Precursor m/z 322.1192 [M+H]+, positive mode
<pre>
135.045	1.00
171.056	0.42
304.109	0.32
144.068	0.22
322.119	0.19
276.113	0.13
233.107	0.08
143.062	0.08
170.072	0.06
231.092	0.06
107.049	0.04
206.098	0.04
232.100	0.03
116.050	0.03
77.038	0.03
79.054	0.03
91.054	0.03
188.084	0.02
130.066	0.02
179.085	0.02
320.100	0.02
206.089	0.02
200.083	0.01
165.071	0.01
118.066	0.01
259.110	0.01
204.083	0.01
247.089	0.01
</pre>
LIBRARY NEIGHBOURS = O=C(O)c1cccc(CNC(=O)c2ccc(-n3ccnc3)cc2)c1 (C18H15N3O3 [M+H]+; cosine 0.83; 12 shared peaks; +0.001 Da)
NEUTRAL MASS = 321.1113
FORMULA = C18H15N3O3
FRAGMENTS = 304.109 C18H14N3O2+; 171.056 C10H7N2O+; 135.045 C8H7O2+
NEUTRAL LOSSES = H2O (water) to 304.109
DIAGNOSTIC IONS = 91.054 = benzyl/tropylium, 77.038 = phenyl
SMILES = O=C(O)c1cccc(CNC(=O)c2cccc(-n3ccnc3)c2)c1
INSTRUMENT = Bruker timsTOF Pro 2
COLLISION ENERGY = 40 eV
CCS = 176.7
